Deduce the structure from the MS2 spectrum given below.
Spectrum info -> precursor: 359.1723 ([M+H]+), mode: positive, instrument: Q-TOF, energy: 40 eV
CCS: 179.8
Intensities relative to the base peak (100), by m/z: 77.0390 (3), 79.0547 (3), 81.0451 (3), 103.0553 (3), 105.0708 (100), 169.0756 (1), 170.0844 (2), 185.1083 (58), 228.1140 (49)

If [M+H]+ is correct, the neutral compound is 359.1723 - 1.0073 = 358.1650 Da.
63 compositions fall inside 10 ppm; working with C18H22N4O4 (+2.6 ppm; RDBE 10).
Interpreting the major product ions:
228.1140 C13H14N3O+, loss of C5H9NO3
185.1083 C12H13N2+, loss of C6H10N2O4
105.0708 C8H9+, loss of C10H14N4O4
81.0451 C4H5N2+, loss of C14H18N2O4
For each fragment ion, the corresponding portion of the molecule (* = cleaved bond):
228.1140 *C(=O)NCc1nccn1CCc1ccccc1
185.1083 *Cc1nccn1CCc1ccccc1
105.0708 *CCc1ccccc1
The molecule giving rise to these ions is O=C(O)C1CN(C(=O)NCc2nccn2CCc2ccccc2)CCO1 (C18H22N4O4).
